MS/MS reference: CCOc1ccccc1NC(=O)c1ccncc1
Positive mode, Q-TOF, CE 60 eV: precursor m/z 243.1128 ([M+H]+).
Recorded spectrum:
peak_list <- data.frame(mz = c(79.042, 96.045, 140.051, 156.069, 157.077, 167.061, 169.077, 185.071),
  y = c(100, 3, 3, 4, 4, 6, 3, 14),
  ion = c("C5H5N+", NA, NA, NA, NA, "C11H7N2+", "C11H9N2+", "C11H9N2O+"))
